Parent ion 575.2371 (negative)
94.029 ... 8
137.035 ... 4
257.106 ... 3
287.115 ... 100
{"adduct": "[2M-H]-", "formula": "C14H16N4O3", "precursor_ion": "C28H31N8O6-", "rdbe": "9", "name": "5-hydroxy-N-[(2S,3S)-2-(1-methyl-1H-pyrazol-5-yl)oxolan-3-yl]pyridine-3-carboxamide", "smiles": "Cn1nccc1C1OCCC1NC(=O)c1cncc(O)c1", "instrument": "Bruker timsTOF Pro 2", "collision_energy": "60 eV", "ccs": "223.1"}
